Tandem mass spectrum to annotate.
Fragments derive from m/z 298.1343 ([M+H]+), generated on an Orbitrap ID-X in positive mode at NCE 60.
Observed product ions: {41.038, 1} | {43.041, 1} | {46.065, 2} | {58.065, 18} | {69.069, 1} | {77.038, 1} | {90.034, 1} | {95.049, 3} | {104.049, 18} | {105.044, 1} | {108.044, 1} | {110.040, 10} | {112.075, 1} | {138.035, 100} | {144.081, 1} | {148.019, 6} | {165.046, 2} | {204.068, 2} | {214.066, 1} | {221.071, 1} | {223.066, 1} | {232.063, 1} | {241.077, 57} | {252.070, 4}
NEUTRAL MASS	297.1277
PRECURSOR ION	C17H17FN3O+
FRAGMENTS	252.070 C15H9FN2O+, 241.077 C14H10FN2O+, 148.019 C8H3FNO+, 58.065 C3H8N+
FORMULA	C17H16FN3O
RDBE	11
GROUPS	primary amine, benzene ring, pyrimidine, aryl fluoride
SMILES	CCC(N)c1nc2cccc(F)c2c(=O)n1-c1ccccc1
